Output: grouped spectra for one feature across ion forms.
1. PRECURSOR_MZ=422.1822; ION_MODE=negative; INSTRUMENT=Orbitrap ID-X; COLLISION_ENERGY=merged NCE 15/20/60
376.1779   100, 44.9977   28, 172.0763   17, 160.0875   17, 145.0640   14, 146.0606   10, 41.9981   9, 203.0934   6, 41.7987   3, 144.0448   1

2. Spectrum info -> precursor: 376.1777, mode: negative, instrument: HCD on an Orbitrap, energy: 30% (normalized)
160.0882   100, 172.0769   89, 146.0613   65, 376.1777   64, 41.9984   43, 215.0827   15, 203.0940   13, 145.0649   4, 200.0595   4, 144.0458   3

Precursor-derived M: 377.1840 from 422.1822 as [M+HCOO]-; 377.1850 from 376.1777 as [M-H]-.
Formula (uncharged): C21H23N5O2. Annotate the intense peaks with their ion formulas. from the [M-H]- precursor, 215.0827 C12H11N2O2-; 172.0769 C11H10NO-; 160.0882 C9H10N3-; 146.0613 C9H8NO-; 41.9984 CNO-. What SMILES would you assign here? Cc1nc2c(cc1C(=O)NC(C)c1ccc3c(c1)CCC(=O)N3)c(C)nn2C.
